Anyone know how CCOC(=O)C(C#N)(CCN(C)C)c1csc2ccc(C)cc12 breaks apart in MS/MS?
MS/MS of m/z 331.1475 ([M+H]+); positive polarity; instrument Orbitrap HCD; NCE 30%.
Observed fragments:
strong (>30%): 231.048 [C13H11O2S+] 331.148 [C18H23N2O2S+]
medium (5-30%): 187.057 [C12H11S+] 258.058 [C14H12NO2S+] 259.127 [C15H19N2S+] 214.069 [C13H12NS+] 148.034 [C9H8S+] 175.058 176.066
weak (<5%): 58.065 [C3H8N+] 259.078 [C15H15O2S+] 286.090 [C16H16NO2S+]
